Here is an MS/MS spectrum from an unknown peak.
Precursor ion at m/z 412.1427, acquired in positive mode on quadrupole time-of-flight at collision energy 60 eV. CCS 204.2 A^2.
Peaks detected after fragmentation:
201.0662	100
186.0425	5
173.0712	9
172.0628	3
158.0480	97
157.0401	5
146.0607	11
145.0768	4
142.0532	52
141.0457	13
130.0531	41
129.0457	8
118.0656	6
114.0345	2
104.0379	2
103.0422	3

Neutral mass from [M+H]+: 412.1427 - 1.0073 = 411.1354 Da.
formula_candidates=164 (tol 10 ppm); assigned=C22H22ClN3O3; error=+1.1 ppm; rdbe=13
Subformula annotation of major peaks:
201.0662 C11H9N2O2+, loss of C11H14ClNO
173.0712 C10H9N2O+, loss of C12H14ClNO2
146.0607 C9H8NO+, loss of C13H15ClN2O2
142.0532 C9H6N2+, loss of C13H17ClNO3
141.0457 C8H10Cl+, loss of C14H13N3O3
130.0531 C8H6N2+, loss of C14H17ClNO3
129.0457 C7H10Cl+, loss of C15H13N3O3
Likely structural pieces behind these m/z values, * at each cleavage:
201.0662 *C(=O)c1ccn(-c2ccc(OC)cc2)n1
173.0712 *c1ccn(-c2ccc(OC)cc2)n1
142.0532 *c1ccc(-n2ccc(*)n2)cc1
All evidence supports C22H22ClN3O3 with the connectivity c1ccc(CC2(O)CCN(C(=O)c3ccn(-c4ccc(OC)cc4)n3)C2)cc1Cl.
The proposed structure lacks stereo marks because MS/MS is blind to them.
